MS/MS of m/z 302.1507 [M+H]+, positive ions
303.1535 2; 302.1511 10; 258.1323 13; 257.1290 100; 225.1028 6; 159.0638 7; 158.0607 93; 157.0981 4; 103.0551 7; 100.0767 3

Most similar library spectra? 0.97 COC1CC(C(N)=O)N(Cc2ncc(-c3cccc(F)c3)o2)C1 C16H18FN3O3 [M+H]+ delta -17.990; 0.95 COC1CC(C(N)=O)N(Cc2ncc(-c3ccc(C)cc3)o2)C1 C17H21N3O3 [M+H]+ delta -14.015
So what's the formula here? C16H19N3O3
Fragment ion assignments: 257.1290 C15H17N2O2+; 225.1028 C14H13N2O+; 158.0607 C10H8NO+
SMILES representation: COC1CC(C(N)=O)N(Cc2ncc(-c3ccccc3)o2)C1
Instrument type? Bruker timsTOF Pro 2
Energy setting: 20 eV
CCS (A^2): 171.9
